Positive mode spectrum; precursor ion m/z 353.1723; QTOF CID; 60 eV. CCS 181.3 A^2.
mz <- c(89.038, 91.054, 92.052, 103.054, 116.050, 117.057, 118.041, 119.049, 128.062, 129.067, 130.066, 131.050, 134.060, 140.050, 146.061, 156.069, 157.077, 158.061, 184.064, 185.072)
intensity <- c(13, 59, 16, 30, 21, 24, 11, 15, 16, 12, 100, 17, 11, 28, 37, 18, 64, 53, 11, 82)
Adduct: [M+H]+
Formula: C18H20N6O2
Smiles: COC1CN(C(=O)c2ccccc2Cn2cccn2)CC1c1c[nH]nn1
